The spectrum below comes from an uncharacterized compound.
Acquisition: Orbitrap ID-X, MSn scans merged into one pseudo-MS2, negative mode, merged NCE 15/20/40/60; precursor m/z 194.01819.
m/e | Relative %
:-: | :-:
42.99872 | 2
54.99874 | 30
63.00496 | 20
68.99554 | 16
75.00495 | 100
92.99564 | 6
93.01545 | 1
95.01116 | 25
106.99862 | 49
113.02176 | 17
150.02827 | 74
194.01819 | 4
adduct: [M-H]-
formula: C5H4F3N3O2
smiles: Cn1nnc(C(=O)O)c1C(F)(F)F
